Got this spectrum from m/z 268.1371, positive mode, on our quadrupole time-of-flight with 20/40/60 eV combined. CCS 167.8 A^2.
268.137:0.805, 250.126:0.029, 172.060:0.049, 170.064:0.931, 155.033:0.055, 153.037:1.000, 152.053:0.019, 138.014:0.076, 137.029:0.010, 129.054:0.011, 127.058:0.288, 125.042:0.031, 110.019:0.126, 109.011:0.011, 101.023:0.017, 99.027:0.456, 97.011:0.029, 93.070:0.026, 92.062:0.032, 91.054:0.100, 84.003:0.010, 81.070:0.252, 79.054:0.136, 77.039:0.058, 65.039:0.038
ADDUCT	[M+H]+
CANDIDATE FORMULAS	C12H15F2N5 (+1.0 ppm), C14H21NO2S (+2.0 ppm), C11H22FNO3S (-2.3 ppm), C9H22ClN5S (+5.2 ppm), C7H18FN7OS (+7.7 ppm); 10 CHNOPSFCl formulas within 10 ppm
FORMULA	C14H21NO2S
SMILES	O=C(NC1CCC(O)CC1)c1cc(C)c(CC)s1
